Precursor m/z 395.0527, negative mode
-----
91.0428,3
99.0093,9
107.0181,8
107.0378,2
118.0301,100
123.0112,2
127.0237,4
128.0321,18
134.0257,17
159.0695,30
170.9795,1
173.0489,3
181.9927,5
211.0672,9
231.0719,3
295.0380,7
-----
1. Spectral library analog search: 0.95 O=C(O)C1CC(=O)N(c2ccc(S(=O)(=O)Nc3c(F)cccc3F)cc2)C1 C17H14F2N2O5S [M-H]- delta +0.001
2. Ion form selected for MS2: [M-H]-
3. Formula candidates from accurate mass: C17H14F2N2O5S (+2.1 ppm), C12H17N2O11P (+7.5 ppm), C17H11F3N2O6 (+7.7 ppm); 232 CHNOPSFCl formulas within 10 ppm
4. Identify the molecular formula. C17H14F2N2O5S
5. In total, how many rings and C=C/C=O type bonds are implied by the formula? 11
6. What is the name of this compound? 1-{4-[(2,4-difluorophenyl)sulfamoyl]phenyl}-5-oxopyrrolidine-3-carboxylic acid
7. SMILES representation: O=C(O)C1CC(=O)N(c2ccc(S(=O)(=O)Nc3ccc(F)cc3F)cc2)C1
8. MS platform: Bruker timsTOF Pro 2
9. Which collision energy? 60 eV
10. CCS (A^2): 189.1
